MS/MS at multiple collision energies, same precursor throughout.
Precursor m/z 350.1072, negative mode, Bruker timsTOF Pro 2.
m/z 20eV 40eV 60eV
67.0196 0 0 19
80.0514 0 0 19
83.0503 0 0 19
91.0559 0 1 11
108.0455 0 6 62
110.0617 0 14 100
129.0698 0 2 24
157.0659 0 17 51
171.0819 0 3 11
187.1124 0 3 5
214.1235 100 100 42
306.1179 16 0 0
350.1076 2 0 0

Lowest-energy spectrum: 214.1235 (C14H16NO-) on top. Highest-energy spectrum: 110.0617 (C6H8NO-) on top.
Question: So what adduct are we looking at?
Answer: [M-H]-
Question: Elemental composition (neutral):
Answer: C17H21NO5S
Question: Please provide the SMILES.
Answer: O=C(O)C1CS(=O)(=O)CCN1C(=O)CC1CC(c2ccccc2)C1
